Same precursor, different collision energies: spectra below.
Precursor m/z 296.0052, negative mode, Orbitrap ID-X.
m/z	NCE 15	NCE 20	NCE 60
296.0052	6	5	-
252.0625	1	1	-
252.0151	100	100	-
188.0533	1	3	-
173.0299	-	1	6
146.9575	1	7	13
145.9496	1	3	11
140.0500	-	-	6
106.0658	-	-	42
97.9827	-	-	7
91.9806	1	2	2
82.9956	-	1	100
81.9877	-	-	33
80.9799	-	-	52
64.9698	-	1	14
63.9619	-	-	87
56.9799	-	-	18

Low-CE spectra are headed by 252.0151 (C11H10NO2S2-); high-CE spectra are headed by 82.9956 (C4H3S-).
Adduct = [M-H]-
Fragments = 252.0151 C11H10NO2S2-, 146.9575 C4H3O2S2-, 145.9496 C4H2O2S2-, 106.0658 C7H8N-, 82.9956 C4H3S-, 81.9877 C4H2S-, 80.9799 C4HS-, 64.9698 HO2S-
Formula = C12H11NO4S2
Smiles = CN(c1ccccc1)S(=O)(=O)c1csc(C(=O)O)c1
